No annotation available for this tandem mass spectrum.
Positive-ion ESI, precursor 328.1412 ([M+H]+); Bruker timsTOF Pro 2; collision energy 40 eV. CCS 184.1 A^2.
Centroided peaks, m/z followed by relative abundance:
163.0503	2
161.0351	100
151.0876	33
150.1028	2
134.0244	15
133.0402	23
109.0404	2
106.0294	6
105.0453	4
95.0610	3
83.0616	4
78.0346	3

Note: [M+H]+ assumed; M = 328.1412 - 1.0073 = 327.1339 Da.
42 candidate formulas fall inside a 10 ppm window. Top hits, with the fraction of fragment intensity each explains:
C13H18FN5O4 -1.1 ppm, 100%
C16H17N5O3 +2.4 ppm, 100%
C14H22N3O4P -2.7 ppm, 100%
C11H18ClN9O +5.0 ppm, 100%
C10H18N9O2P +5.6 ppm, 100%
Tied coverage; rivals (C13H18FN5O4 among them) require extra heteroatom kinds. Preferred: C16H17N5O3, +2.4 ppm, RDBE 11.
Taking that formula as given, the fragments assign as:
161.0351 C8H5N2O2+, loss of C8H13N3O
151.0876 C8H11N2O+, loss of C8H7N3O2
133.0402 C7H5N2O+, loss of C9H13N3O2
106.0294 C6H4NO+, loss of C10H14N4O2
105.0453 C6H5N2+, loss of C10H13N3O3
95.0610 C5H7N2+, loss of C11H11N3O3
83.0616 C4H7N2+, loss of C12H11N3O3
Observed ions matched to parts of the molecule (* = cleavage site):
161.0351 *C(=O)c1cnc2onc(C)c2c1
151.0876 *C1CCOC1c1ccnn1C
133.0402 *c1cnc2onc(C)c2c1
95.0610 *C(*)c1ccnn1C
The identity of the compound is Cc1noc2ncc(C(=O)NC3CCOC3c3ccnn3C)cc12, formula C16H17N5O3.
